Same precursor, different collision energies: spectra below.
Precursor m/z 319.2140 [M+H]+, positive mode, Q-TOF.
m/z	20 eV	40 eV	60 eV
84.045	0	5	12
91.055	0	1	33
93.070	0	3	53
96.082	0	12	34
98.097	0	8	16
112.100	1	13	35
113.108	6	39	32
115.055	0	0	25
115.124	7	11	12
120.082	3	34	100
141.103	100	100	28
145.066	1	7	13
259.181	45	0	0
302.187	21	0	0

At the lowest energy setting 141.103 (C7H13N2O+) is the base peak; at the highest, 120.082 (C8H10N+) is.
Formula	C17H26N4O2
Smiles	Cc1cccc(C(CC(=O)N2CC(C)NC(C)C2)NC(N)=O)c1
Name	[3-(3,5-dimethylpiperazin-1-yl)-1-(3-methylphenyl)-3-oxopropyl]urea
